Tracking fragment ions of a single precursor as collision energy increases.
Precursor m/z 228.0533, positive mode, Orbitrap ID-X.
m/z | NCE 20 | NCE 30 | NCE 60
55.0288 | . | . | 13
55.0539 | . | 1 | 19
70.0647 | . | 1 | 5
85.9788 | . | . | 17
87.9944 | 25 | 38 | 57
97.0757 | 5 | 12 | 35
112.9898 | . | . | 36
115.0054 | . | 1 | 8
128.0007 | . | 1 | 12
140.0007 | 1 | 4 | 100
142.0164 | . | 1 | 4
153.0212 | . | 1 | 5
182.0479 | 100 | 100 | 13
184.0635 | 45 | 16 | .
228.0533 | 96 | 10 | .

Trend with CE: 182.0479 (C8H9ClN3+) dominant early, 140.0007 (C5H3ClN3+) dominant late.
ADDUCT	[M+H]+
FORMULA	C9H10ClN3O2
SMILES	O=C(O)c1nc(N2CCCC2)ncc1Cl
